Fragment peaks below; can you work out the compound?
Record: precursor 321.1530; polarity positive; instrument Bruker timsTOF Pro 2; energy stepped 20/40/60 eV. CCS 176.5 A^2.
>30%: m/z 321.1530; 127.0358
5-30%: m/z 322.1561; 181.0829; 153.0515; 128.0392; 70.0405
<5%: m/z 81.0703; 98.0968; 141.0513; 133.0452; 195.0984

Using [M+H]+, the arithmetic 321.1530 - 1.0073 gives 320.1457 Da for M.
Taking C16H18F2N4O from the 34 candidates at 10 ppm (+2.7 ppm error, RDBE 9).
Given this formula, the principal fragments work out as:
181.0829 C11H11F2+, loss of C5H8N4O
153.0515 C9H7F2+, loss of C7H12N4O
127.0358 C7H5F2+, loss of C9H14N4O
81.0703 C6H9+, loss of C10H10F2N4O
70.0405 C2H4N3+, loss of C14H15F2NO
Candidate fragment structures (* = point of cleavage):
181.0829 *C1(c2c(F)cccc2F)CCCC1
81.0703 *CC1(*)CCCC1
70.0405 *n1cncn1
Result: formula C16H18F2N4O, SMILES O=C(Cn1cncn1)NCC1(c2c(F)cccc2F)CCCC1
